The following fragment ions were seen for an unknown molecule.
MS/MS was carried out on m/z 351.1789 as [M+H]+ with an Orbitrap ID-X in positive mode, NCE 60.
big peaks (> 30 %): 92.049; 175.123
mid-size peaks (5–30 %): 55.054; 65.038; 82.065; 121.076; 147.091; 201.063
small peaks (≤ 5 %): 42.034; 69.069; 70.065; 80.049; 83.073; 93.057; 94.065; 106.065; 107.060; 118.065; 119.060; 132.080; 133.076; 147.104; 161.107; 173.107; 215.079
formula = C18H21F3N4
smiles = CN(c1ncccc1C(F)(F)F)C1CCCN(Cc2ccncc2)C1
